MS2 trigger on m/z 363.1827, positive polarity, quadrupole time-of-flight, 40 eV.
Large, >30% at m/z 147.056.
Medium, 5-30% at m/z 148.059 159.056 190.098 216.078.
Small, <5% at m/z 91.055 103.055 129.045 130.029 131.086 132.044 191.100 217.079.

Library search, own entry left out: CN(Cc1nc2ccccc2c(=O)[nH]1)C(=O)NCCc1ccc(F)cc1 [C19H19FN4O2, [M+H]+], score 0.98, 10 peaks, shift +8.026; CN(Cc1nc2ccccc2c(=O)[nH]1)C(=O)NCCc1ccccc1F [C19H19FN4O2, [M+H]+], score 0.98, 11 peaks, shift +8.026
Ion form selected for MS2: [M+H]+
Formula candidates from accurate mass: C21H22N4O2 (+3.2 ppm), C13H23F5N4O2 (+3.6 ppm), C11H28F2N6OS2 (+5.6 ppm), C16H20F2N8 (-6.8 ppm), C15H27FN4O3S (-9.3 ppm); 64 CHNOPSFCl formulas within 10 ppm
Neutral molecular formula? C21H22N4O2
rdbe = 13
Write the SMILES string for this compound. CN(Cc1nc2ccccc2c(=O)[nH]1)C(=O)NCC1(c2ccccc2)CC1
Common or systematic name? 1-methyl-1-[(4-oxo-3,4-dihydroquinazolin-2-yl)methyl]-3-[(1-phenylcyclopropyl)methyl]urea
